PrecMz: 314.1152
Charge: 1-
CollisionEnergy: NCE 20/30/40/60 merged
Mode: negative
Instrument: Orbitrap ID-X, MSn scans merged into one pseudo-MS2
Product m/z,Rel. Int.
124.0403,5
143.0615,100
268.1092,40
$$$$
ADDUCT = [M+HCOO]-
CANDIDATE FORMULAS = C8H15N9S (-0.4 ppm), C7H17ClFN7O (+1.1 ppm), C15H15N3O2 (+2.1 ppm), C13H20NO3P (-4.0 ppm), C14H20ClNO2 (-4.7 ppm); 10 CHNOPSFCl formulas within 5 ppm
FORMULA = C15H15N3O2
PRECURSOR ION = C16H16N3O4-
FRAGMENTS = 268.1092 C15H14N3O2-; 143.0615 C9H7N2-; 124.0403 C6H6NO2-
SMILES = O=C(CNC(=O)C1CC1)Nc1cccc2ncccc12
